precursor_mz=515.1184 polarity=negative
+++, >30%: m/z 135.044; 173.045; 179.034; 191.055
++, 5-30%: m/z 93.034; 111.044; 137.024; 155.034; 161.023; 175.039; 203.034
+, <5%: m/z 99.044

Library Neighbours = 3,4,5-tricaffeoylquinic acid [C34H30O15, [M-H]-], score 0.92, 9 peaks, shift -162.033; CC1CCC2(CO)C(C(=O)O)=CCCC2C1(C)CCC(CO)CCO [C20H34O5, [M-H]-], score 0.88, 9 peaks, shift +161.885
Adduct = [M-H]-
Formula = C25H24O12
Fragments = 191.055 C7H11O6-, 179.034 C9H7O4-, 173.045 C7H9O5-, 135.044 C8H7O2-, 93.034 C6H5O-
Diagnostic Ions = 191.055 = quinate; 179.034 = caffeate
Class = Organic oxygen compounds / Organooxygen compounds
Np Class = Shikimates and Phenylpropanoids > Phenylpropanoids (C6-C3)
Groups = carboxylic acid, ester, phenol, alcohol, benzene ring
Name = 1,4-Dicaffeoylquinic acid
Smiles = O=C(C=Cc1ccc(O)c(O)c1)OC1C(O)CC(OC(=O)C=Cc2ccc(O)c(O)c2)(C(=O)O)CC1O
Instrument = Orbitrap ID-X
Collision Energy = NCE 60
